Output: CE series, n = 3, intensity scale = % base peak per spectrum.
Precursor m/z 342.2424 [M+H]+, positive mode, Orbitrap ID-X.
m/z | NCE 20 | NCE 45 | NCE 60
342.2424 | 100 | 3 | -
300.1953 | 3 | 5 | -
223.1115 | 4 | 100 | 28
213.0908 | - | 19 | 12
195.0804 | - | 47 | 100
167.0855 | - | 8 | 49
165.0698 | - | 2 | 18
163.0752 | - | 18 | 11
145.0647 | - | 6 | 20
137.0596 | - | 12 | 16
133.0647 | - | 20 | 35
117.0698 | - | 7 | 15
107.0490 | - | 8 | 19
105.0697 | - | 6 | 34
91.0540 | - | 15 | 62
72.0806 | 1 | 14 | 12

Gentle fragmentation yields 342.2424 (C22H32NO2+) as the main ion, while stronger fragmentation makes 195.0804 (C14H11O+) the main ion.
Question: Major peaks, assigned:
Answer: 223.1115 C16H15O+; 213.0908 C14H13O2+; 195.0804 C14H11O+; 167.0855 C13H11+; 165.0698 C13H9+; 163.0752 C10H11O2+; 145.0647 C10H9O+; 137.0596 C8H9O2+
Question: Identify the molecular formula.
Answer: C22H31NO2
Question: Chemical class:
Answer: Benzene and substituted derivatives / Diphenylmethanes
Question: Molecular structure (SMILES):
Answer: CC(C)N(CCC(c1ccccc1)c1cc(CO)ccc1O)C(C)C
Question: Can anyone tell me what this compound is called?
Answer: Desfesoterodine
